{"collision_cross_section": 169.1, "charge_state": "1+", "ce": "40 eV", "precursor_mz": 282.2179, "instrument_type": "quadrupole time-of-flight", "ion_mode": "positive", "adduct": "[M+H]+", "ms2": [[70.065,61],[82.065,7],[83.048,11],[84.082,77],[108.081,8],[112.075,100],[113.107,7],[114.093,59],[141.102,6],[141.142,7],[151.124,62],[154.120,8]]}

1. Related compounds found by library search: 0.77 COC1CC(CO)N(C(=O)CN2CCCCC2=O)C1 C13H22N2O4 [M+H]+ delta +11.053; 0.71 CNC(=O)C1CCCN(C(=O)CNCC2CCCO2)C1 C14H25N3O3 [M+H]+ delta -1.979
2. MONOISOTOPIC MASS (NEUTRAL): 281.2103
3. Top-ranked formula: C15H27N3O2
4. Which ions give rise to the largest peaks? 151.124 C9H15N2+, 114.093 C6H12NO+, 113.107 C6H13N2+, 112.075 C6H10NO+, 108.081 C7H10N+, 84.082 C5H10N+, 83.048 C5H7O+, 70.065 C4H8N+
5. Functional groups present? amide, secondary amine, pyrrolidine
6. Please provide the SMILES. O=C(CNCC1CCCO1)N(CC1CCCN1)C1CC1
